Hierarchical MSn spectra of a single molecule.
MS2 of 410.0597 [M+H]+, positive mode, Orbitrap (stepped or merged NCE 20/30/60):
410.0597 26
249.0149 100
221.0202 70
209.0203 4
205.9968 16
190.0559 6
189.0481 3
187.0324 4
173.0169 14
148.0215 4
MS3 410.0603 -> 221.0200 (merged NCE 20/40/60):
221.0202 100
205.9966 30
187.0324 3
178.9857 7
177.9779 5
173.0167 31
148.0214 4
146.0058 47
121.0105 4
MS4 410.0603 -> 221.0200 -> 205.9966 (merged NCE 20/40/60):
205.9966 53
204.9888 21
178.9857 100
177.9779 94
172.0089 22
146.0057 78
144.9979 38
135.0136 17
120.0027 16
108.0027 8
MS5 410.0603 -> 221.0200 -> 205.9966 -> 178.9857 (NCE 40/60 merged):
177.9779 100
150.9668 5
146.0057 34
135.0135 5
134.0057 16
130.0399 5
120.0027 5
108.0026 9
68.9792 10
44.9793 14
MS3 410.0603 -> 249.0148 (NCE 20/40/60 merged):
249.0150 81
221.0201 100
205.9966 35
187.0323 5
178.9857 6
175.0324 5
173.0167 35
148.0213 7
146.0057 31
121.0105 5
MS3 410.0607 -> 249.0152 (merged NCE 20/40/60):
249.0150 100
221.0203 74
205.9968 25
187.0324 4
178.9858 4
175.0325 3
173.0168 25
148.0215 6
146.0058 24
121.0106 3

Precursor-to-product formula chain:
C18H15F3N3OS2+ -(C8H6F3NO)-> C10H9N2S2+ -(CH3)-> C9H6N2S2+ -(CHN)-> C8H5NS2+
C18H15F3N3OS2+ -(C7H6F3N)-> C11H9N2OS2+
1. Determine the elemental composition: C18H14F3N3OS2
2. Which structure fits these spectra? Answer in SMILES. O=C(CSc1ncnc2sc3c(c12)CCC3)Nc1cccc(C(F)(F)F)c1
